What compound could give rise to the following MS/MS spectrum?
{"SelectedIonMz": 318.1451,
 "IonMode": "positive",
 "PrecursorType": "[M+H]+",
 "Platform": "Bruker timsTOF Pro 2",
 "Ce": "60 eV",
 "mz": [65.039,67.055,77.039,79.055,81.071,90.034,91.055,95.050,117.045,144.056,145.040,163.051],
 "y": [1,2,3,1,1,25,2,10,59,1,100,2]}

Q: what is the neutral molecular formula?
C16H19N3O4
Q: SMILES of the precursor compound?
n12ccccc1nc(C(=O)NCC(C(=O)O)C1CCOCC1)c2
